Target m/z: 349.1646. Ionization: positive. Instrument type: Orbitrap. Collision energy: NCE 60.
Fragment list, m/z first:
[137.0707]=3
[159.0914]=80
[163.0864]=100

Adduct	[M+H]+
Formula	C20H20N4O2
Precursor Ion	C20H21N4O2+
Smiles	Cc1cc(NC(=O)C(C)n2nc3c(cc2=O)CCC3)c2ccccc2n1
